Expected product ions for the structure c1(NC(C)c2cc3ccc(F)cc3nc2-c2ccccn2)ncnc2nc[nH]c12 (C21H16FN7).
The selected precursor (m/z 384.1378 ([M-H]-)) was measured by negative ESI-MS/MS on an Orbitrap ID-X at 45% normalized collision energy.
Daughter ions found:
strong (>30%): 133.0391 [C5H3N5-]
medium (5-30%): 134.0470 [C5H4N5-] 160.0628 [C7H6N5-]
weak (<5%): 132.0314 [C5H2N5-] 384.1384 [C21H15FN7-]
